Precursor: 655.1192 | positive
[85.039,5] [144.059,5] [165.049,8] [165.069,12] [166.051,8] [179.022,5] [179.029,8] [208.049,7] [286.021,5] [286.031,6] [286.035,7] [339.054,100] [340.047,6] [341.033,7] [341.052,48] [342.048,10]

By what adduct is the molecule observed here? [2M+Na]+
Predicted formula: C13H17ClN2O3S
Tentative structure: C1CCN(C(=O)CS(=O)(=O)NC)C1c1ccccc1Cl
MS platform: Bruker timsTOF Pro 2
CE: 60 eV
CCS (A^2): 239.9
